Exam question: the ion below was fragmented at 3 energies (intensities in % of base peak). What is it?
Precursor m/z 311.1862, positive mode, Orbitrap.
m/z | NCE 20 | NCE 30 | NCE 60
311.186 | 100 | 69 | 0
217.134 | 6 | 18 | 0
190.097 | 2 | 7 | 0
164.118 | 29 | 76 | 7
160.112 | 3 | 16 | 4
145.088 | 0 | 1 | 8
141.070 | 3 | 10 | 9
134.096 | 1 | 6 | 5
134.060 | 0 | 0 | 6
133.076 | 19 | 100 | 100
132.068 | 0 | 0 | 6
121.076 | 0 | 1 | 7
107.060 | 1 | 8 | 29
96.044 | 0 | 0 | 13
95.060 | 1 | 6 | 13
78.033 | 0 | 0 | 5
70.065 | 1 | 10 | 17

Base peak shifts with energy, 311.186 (C18H23N4O+) first, then 133.076 (C8H9N2+) at the top of the ramp.
{"adduct": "[M+H]+", "formula": "C18H22N4O", "smiles": "Cc1ccc(NC(=O)N(C)C2CN(c3ccccn3)C2)cc1C"}
